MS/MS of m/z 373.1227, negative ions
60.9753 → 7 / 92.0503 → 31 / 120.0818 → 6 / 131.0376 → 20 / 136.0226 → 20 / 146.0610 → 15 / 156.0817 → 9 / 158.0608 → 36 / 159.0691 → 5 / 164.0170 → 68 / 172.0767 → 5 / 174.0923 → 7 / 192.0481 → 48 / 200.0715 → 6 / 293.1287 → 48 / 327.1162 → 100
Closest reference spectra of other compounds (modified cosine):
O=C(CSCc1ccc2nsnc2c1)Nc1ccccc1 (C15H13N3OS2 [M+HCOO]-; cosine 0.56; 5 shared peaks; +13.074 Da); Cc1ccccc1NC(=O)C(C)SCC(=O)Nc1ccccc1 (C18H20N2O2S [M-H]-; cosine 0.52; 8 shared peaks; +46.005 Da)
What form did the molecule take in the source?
[M+HCOO]-
Formula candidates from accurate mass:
C18H20N2O2S (-0.2 ppm), C10H16N8O5 (+0.4 ppm), C9H22FN6O2PS (-0.5 ppm), C16H22FO4P (+1.6 ppm), C10H24N4O4S2 (+1.8 ppm); 27 CHNOPSFCl formulas within 5 ppm
State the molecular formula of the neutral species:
C18H20N2O2S
Label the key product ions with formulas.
327.1162 C18H19N2O2S-; 192.0481 C10H10NOS-; 164.0170 C8H6NOS-; 146.0610 C9H8NO-; 136.0226 C7H6NS-; 131.0376 C8H5NO-; 120.0818 C8H10N-; 92.0503 C6H6N-
What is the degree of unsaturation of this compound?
10
Structure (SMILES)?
Cc1ccc(NC(=O)CSCC(=O)Nc2ccccc2)c(C)c1
Which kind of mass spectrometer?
Orbitrap ID-X, MSn scans merged into one pseudo-MS2
Which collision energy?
stepped or merged NCE 20/30/40/60
